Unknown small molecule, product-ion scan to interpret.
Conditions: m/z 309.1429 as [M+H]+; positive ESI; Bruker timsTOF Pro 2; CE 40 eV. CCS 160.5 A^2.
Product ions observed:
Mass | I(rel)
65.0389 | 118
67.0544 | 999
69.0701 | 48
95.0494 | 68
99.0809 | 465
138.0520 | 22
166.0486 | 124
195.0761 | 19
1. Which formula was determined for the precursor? C13H20F3N2O3+
2. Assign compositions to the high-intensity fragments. 166.0486 C6H7F3NO+, 99.0809 C6H11O+, 95.0494 C6H7O+, 67.0544 C5H7+, 65.0389 C5H5+
3. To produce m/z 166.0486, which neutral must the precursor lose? C7H13NO2
4. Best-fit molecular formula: C13H19F3N2O3
5. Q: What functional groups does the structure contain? amide; methoxy; pyrrolidine; trifluoromethyl
6. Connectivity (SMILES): COCC1(C(=O)N2CC(C(N)=O)C(C(F)(F)F)C2)CCC1
